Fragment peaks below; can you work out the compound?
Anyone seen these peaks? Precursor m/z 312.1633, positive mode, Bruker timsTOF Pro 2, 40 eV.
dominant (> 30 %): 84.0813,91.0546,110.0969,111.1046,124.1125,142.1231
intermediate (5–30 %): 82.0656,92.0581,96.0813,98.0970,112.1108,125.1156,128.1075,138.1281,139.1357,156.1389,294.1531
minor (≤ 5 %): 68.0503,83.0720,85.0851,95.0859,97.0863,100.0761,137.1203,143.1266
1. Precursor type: [M+H]+
2. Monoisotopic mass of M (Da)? 311.1555
3. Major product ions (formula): 124.1125 C8H14N+; 91.0546 C7H7+; 84.0813 C5H10N+
4. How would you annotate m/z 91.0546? C7H7+
5. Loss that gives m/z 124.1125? C8H12O3S
6. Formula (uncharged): C16H25NO3S
7. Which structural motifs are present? alcohol, tertiary amine, benzene ring, piperidine
8. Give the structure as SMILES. CC(O)C1CCCCN1CCS(=O)(=O)Cc1ccccc1
